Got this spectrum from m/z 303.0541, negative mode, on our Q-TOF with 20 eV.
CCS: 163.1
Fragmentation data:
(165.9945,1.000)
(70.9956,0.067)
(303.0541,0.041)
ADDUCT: [M-H]-
FORMULA: C11H11F3N4OS
SMILES: c1(C(F)(F)F)nc(C)c(C(=O)NCc2ccnn2C)s1
